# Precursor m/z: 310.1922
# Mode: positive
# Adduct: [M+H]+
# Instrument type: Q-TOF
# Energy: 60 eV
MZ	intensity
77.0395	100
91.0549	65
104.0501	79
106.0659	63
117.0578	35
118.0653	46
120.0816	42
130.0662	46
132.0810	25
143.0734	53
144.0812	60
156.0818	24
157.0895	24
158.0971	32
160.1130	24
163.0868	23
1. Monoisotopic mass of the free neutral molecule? 309.1841
2. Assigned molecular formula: C19H23N3O
3. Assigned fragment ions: 144.0812 C10H10N+, 143.0734 C10H9N+, 130.0662 C9H8N+, 118.0653 C8H8N+, 106.0659 C7H8N+, 104.0501 C7H6N+, 91.0549 C7H7+, 77.0395 C6H5+
4. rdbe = 10
5. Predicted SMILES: Cc1ccc(C(N)=O)cc1NCC1CCN(c2ccccc2)C1
